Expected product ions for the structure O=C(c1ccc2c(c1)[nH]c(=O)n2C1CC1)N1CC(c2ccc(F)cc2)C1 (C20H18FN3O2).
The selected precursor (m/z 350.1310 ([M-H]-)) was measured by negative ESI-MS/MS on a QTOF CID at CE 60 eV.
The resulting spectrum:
Strong: 131.0252 [C7H3N2O-],144.0330 [C8H4N2O-],172.0647 [C10H8N2O-] | Medium: 115.0310,116.0377 [C7H4N2-],159.0198 [C8H3N2O2-],160.0273 [C8H4N2O2-],187.0387 [C9H5N3O2-],200.0474 [C10H6N3O2-] | Weak: 143.0240 [C8H3N2O-],173.0345 [C9H5N2O2-]
CCS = 194.3
